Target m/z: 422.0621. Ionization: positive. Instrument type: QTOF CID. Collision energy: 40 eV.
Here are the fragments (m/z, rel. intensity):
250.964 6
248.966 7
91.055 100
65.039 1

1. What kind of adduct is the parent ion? [M+H]+
2. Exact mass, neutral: 421.0538
3. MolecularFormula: C20H16BrN5O
4. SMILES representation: O=C(Nc1cnn(Cc2ccccc2)c1)c1cnn(-c2ccc(Br)cc2)c1
